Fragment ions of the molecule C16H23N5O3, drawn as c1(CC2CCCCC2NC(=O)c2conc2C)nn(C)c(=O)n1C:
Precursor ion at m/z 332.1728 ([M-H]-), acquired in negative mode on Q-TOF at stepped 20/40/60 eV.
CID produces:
291.147 (100) "C14H19N4O3-", 247.157 (65), 175.111 (53), 332.173 (52) "C16H22N5O3-", 132.056 (25) "C7H6N3-", 249.136 (19) "C12H17N4O2-", 190.135 (14) "C11H16N3-", 232.133 (3), 189.079 (2) "C9H9N4O-", 159.092 (2) "C10H11N2-", 161.108 (2) "C10H13N2-", 82.030 (2) "C4H4NO-", 219.125 (2) "C11H15N4O-"
CCS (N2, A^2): 182.2
